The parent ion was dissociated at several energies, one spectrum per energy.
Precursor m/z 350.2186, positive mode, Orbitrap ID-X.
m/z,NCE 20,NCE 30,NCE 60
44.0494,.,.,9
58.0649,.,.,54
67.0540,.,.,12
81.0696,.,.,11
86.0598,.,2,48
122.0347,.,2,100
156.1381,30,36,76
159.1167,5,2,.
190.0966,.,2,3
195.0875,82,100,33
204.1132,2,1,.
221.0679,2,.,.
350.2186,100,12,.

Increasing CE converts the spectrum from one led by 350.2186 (C17H28N5O3+) to one led by 122.0347 (C5H4N3O+).
- What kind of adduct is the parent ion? [M+H]+
- Fragment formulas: 195.0875 C8H11N4O2+; 156.1381 C9H18NO+; 122.0347 C5H4N3O+; 86.0598 C4H8NO+; 81.0696 C6H9+; 67.0540 C5H7+; 58.0649 C3H8N+
- Proposed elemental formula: C17H27N5O3
- Structure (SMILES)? CN(C)C(=O)Cn1ccc(NC(=O)N2CCC3(CCOCC3)CC2)n1
